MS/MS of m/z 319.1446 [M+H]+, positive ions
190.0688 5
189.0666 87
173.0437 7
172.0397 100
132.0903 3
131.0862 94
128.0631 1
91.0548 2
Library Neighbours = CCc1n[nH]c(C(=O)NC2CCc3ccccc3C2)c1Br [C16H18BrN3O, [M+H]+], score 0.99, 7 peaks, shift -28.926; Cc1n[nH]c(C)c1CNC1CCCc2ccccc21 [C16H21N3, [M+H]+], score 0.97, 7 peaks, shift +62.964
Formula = C20H18N2O2
Smiles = CC1Cc2ccccc2C1NC(=O)c1c[nH]c2ccccc2c1=O
Instrument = Bruker timsTOF Pro 2
Collision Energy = 20 eV
